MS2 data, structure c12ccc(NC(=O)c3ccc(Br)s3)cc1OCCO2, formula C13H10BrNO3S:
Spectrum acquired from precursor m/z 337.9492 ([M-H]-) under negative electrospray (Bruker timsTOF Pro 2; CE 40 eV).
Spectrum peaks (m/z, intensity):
	(78.919) 71.2 [Br-]
	(80.980) 20.0 [C4HS-]
	(160.907) 100.0 [C4H2BrS-]
CCS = 168.9
